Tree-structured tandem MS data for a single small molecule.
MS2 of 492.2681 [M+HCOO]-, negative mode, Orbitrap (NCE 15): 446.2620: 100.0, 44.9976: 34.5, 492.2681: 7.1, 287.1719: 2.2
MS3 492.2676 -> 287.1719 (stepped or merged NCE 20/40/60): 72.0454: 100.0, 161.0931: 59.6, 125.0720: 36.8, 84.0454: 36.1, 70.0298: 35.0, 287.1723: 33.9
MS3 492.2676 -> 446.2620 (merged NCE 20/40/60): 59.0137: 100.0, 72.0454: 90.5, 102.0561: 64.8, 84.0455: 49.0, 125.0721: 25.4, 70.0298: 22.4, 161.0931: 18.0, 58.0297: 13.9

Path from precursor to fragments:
C20H38N5O9- -(C8H15NO5)-> C12H23N4O4-
C20H38N5O9- -(CH2O2)-> C19H36N5O7-
What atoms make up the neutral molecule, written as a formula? C19H37N5O7
Class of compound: Carbohydrates and carbohydrate conjugates
Structure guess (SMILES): CNC1C(O)C(OC2C(N)CC(N)C(OC3OC(CN)=CCC3N)C2O)OCC1(C)O
Which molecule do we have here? sisomicin
Reported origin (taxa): Micromonospora inyonensis
